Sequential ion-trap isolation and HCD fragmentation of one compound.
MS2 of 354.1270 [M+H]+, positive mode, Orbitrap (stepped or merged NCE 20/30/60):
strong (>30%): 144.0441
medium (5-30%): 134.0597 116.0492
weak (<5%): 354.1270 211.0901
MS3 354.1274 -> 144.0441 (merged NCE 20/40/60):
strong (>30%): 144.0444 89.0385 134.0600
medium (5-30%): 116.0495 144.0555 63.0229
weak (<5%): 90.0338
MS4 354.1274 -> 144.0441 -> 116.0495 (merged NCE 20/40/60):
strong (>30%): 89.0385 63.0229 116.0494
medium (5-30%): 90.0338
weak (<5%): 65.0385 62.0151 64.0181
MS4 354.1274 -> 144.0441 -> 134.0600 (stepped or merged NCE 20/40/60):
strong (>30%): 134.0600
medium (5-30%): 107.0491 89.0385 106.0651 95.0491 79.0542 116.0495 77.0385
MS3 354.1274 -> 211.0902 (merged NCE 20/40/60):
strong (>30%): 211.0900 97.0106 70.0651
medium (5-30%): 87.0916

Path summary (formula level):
C19H20N3O2S+ -(C10H14N2OS)-> C9H6NO+ -(CO)-> C8H6N+
C19H20N3O2S+ -(C9H5NO)-> C10H15N2OS+
Predicted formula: C19H19N3O2S
Q: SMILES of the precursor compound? O=C(Cc1ccsc1)NC1CCN(C(=O)c2ccc3cc[nH]c3c2)C1
